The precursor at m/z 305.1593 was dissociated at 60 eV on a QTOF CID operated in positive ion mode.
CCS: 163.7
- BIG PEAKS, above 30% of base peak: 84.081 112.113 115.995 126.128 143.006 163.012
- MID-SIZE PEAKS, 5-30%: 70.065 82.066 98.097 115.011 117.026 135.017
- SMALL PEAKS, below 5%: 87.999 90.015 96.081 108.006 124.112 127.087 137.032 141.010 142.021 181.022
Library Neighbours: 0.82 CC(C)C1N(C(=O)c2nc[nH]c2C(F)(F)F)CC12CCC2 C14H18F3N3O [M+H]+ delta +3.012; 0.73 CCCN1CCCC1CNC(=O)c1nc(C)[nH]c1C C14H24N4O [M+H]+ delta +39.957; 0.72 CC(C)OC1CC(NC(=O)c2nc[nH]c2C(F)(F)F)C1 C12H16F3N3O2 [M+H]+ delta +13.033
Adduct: [M+H]+
Neutral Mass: 304.1511
Candidate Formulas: C11H24F3N2O2P (-2.4 ppm), C12H24ClF3N2O (-3.0 ppm), C13H19F3N4O (+3.0 ppm), C15H28O2S2 (-3.4 ppm), C10H20N6O5 (+8.2 ppm); 22 CHNOPSFCl formulas within 10 ppm
Formula: C13H19F3N4O
Precursor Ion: C13H20F3N4O+
Groups: amide; tertiary amine; pyrrolidine; imidazole; trifluoromethyl
Smiles: CCCN1CCCC1CNC(=O)c1nc[nH]c1C(F)(F)F
